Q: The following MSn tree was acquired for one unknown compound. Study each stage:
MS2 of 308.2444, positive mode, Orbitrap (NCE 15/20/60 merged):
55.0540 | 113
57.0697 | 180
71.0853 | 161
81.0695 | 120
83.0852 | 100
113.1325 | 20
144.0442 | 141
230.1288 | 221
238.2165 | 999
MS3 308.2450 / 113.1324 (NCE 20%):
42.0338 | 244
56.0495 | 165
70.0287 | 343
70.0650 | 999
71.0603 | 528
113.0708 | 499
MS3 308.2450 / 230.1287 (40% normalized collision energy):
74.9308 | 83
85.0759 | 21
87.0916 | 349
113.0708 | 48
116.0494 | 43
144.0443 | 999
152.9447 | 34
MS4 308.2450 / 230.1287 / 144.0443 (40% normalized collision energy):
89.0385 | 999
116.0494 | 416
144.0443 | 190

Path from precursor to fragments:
C16H30N5O+, minus C8H13N5O gives C8H17+
What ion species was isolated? [M+H]+. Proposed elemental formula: C16H29N5O. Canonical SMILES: CC(C)CCCC(C)NC(=O)C1(n2cnnn2)CCCCC1.
